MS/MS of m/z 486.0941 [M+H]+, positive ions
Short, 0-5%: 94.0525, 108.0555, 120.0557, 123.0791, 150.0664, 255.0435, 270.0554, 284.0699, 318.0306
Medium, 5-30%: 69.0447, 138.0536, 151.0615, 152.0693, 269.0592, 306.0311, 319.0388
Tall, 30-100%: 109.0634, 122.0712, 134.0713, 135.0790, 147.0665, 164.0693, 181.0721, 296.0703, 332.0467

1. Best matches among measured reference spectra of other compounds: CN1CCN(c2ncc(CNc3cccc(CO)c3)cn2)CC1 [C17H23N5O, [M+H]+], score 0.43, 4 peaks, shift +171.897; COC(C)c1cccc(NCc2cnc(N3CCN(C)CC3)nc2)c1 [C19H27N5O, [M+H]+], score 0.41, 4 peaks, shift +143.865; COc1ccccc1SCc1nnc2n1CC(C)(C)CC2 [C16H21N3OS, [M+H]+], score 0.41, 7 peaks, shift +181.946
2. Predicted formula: C20H17Cl2N9O2
3. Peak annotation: 181.0721 C7H9N4O2+, 135.0790 C7H9N3+, 134.0713 C7H8N3+
4. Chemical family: Organoheterocyclic compounds > Diazines > Pyrimidines and pyrimidine derivatives
5. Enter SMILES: Nc1nc(NCCNc2ncc(-n3ccnc3)c(-c3ccc(Cl)cc3Cl)n2)ccc1[N+](=O)[O-]
6. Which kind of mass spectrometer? Orbitrap ID-X
7. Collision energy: NCE 45%
